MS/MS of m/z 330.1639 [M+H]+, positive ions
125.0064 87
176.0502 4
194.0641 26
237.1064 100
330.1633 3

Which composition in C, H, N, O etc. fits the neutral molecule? C18H23N3OS. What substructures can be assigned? amide, tertiary amine, pyridine, piperidine, thiophene. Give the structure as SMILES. Cc1ccc(C(=O)NC2CCN(CCc3ccncc3)CC2)s1. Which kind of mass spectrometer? Bruker timsTOF Pro 2. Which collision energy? 20/40/60 eV combined. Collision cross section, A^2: 178.1.
